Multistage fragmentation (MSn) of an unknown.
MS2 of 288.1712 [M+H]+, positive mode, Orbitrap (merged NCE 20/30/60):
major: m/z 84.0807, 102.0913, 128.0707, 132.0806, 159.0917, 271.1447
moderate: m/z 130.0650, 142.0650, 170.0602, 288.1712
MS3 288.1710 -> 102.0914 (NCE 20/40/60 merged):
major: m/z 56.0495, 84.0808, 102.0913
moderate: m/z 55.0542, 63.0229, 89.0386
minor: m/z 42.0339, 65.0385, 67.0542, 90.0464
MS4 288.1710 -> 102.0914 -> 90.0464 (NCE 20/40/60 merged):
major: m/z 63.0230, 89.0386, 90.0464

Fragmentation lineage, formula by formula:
C16H22N3O2+ -(C11H10N2O)-> C5H12NO+
Q: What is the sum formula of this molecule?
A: C16H21N3O2
Q: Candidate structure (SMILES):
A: NC(Cc1c[nH]c2ccccc12)C(=O)N1CCCC(O)C1
